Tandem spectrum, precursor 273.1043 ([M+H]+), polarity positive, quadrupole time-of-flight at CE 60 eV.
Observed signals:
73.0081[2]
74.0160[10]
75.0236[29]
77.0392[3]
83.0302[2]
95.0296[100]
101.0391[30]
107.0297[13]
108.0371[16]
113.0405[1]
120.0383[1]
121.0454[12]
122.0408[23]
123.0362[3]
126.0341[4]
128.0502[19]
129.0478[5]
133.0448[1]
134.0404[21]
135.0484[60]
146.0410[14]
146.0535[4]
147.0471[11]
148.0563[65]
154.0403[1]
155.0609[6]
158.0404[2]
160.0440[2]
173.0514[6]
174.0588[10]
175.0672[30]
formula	C15H13FN2O2
smiles	C#CC(C)OC(=O)Cc1ccn(-c2ccc(F)cc2)n1
